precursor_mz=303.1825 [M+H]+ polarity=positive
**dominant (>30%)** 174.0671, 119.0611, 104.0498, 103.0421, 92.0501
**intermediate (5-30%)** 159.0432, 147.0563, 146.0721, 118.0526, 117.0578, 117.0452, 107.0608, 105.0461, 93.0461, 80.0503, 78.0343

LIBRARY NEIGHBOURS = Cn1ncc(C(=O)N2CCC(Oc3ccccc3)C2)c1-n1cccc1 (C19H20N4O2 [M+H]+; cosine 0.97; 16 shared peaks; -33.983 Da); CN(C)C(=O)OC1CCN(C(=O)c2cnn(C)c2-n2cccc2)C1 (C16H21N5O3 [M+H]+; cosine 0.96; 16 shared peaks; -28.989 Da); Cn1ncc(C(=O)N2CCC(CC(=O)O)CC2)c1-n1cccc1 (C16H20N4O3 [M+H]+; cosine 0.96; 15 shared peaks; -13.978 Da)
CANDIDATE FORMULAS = C11H25F3N4S (+0.1 ppm), C16H22N4O2 (+3.1 ppm), C10H24F2N4O4 (-4.4 ppm), C13H26ClF3N2 (+5.2 ppm), C9H19FN10O (+8.2 ppm); 17 CHNOPSFCl formulas within 10 ppm
FORMULA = C16H22N4O2
PRECURSOR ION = C16H23N4O2+
SMILES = COCC1CCCN(C(=O)c2cnn(C)c2-n2cccc2)C1
INSTRUMENT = Bruker timsTOF Pro 2
COLLISION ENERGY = 60 eV
CCS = 167.5
